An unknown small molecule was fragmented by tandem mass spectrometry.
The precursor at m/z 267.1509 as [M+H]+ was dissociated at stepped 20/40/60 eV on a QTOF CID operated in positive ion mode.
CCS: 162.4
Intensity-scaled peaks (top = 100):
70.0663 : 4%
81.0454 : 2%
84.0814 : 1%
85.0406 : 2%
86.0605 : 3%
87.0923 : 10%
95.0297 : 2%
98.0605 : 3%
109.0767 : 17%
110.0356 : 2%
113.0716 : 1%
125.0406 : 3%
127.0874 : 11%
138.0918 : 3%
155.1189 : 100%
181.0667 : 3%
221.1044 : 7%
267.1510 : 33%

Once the [M+H]+ adduct is accounted for, M = 267.1509 - 1.0073 = 266.1436 Da.
12 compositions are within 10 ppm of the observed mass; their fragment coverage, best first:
C14H19FN2O2 +2.1 ppm, 96%
C17H18N2O +6.4 ppm, 92%
C14H22N2OS -6.2 ppm, 90%
C11H20F2N2O3 -2.2 ppm, 78%
Checked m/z 110.0356 again - fits C6H6O2+ under C14H19FN2O2, nothing fits under C17H18N2O.
Formula C14H19FN2O2 matches the most product ion signal (+2.1 ppm, 6 rings plus double bonds).
Here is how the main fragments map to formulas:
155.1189 C8H15N2O+, loss of C6H5FO
127.0874 C6H11N2O+, loss of C8H9FO
98.0605 C5H8NO+, loss of C9H12FNO
87.0923 C4H11N2+, loss of C10H9FO2
70.0663 C4H8N+, loss of C10H12FNO2; pyrrolinium (proline/pyrrolidine immonium)
Identified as 1-(3-aminopyrrolidin-1-yl)-4-(4-fluorophenoxy)butan-1-one (C14H19FN2O2); SMILES: NC1CCN(C(=O)CCCOc2ccc(F)cc2)C1
